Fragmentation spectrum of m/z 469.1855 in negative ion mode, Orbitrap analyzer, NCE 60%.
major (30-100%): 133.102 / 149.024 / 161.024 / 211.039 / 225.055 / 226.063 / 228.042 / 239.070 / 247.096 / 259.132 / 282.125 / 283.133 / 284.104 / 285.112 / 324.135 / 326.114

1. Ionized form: [M-H]-
2. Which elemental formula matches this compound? C26H30O8
3. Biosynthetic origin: Polyketides; Aromatic polyketides; Depsidones
4. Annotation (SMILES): CCCCCC(=O)Cc1cc(O)cc2c1C(=O)Oc1cc(O)c(C(=O)O)c(CCCCC)c1O2
5. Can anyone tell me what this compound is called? Physodic acid
6. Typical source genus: Hypogymnia
